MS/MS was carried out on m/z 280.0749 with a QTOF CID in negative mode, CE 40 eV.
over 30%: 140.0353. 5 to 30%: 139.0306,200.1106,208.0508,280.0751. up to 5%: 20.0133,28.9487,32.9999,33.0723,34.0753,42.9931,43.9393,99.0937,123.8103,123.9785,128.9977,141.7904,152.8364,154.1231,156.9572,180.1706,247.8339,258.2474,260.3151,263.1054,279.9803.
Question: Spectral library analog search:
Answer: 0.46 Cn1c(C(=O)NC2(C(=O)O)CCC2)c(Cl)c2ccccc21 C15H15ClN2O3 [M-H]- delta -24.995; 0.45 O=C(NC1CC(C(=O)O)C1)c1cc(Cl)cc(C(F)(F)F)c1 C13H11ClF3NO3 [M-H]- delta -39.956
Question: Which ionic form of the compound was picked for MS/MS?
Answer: [M-H]-
Question: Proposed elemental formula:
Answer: C14H16ClNO3
Question: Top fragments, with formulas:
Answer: 140.0353 C6H6NO3-, 139.0306 C8H8Cl-
Question: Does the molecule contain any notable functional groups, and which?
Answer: carboxylic acid; amide; benzene ring; aryl chloride
Question: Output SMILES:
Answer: Cc1cc(Cl)c(C(=O)NC2CC(C(=O)O)C2)cc1C
Question: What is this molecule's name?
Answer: (1s,3s)-3-(2-chloro-4,5-dimethylbenzamido)cyclobutane-1-carboxylic acid
